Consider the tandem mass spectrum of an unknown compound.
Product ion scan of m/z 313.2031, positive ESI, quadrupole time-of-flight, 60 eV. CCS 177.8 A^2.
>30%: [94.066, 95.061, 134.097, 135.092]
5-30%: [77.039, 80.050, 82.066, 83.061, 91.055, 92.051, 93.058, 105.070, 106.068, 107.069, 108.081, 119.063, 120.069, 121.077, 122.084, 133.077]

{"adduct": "[M+H]+", "formula": "C18H24N4O", "groups": "amide, tertiary amine, benzene ring, pyrrolidine, pyrazole", "smiles": "Cc1cc(C)cc(NC(=O)CN2CCCC2c2ccnn2C)c1", "name": "N-(3,5-dimethylphenyl)-2-[2-(1-methyl-1H-pyrazol-5-yl)pyrrolidin-1-yl]acetamide"}
